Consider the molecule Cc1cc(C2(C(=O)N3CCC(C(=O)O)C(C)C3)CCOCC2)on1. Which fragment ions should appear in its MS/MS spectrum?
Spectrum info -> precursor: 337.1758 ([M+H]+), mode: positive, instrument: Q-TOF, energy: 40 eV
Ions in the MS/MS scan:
82.029,0.28 83.049,0.09 98.097,0.12 108.081,0.13 124.077,0.08 136.077,1.00 166.087,0.38
